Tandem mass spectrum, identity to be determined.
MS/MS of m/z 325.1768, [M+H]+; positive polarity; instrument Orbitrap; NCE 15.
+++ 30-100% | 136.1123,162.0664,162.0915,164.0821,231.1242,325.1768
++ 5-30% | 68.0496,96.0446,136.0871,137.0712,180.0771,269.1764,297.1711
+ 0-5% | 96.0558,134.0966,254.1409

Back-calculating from [M+H]+, 325.1768 - 1.0073 yields a neutral mass of 324.1695 Da.
Candidates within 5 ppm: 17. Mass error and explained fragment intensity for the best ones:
C17H28N2S2 +0.4 ppm, 39%
C9H24N8O3S +1.0 ppm, 45%
C17H20N6O -1.0 ppm, 99%
C9H22ClFN10 -1.9 ppm, 76%
C14H21FN6O2 -4.6 ppm, 94%
The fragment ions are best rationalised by C17H20N6O (delta -1.0 ppm, RDBE 11).
Taking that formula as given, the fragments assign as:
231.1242 C12H15N4O+, loss of C5H6N2
162.0915 C10H12NO+, loss of C7H9N5
162.0664 C8H8N3O+, loss of C9H13N3
136.1123 C9H14N+, loss of C8H7N5O
96.0446 C5H6NO+, loss of C12H15N5
68.0496 C4H6N+, loss of C13H15N5O
Fragment-to-structure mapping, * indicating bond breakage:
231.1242 *c1c(C(=O)N2CC3C4C=CC(C4)C3C2)nnn1*
162.0915 *C(=O)N1CC2C3C=CC(C3)C2C1
136.1123 *N1CC2C3C=CC(C3)C2C1
So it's Cc1c(C(=O)N2CC3C4C=CC(C4)C3C2)nnn1-c1cnn(C)c1, which fits C17H20N6O.
